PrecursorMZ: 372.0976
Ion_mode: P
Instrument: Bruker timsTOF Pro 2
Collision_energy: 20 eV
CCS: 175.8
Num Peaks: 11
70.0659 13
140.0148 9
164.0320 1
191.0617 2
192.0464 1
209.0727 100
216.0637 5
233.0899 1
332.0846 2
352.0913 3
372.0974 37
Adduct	[M+H]+
Formula	C16H13F4N3O3
Neutral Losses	FH (hydrogen fluoride) to 352.0913
Smiles	O=C(c1cc(F)cnc1O)N1CCC(Oc2ccc(C(F)(F)F)cn2)C1
Name	5-fluoro-3-(3-{[5-(trifluoromethyl)pyridin-2-yl]oxy}pyrrolidine-1-carbonyl)pyridin-2-ol
